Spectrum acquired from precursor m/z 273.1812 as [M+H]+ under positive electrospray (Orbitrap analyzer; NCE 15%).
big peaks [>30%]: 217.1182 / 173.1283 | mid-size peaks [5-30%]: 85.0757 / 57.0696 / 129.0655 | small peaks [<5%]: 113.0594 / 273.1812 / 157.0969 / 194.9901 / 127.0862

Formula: C13H24N2O4
Smiles: CCOC(=O)CC1CN(C(=O)OC(C)(C)C)CCN1
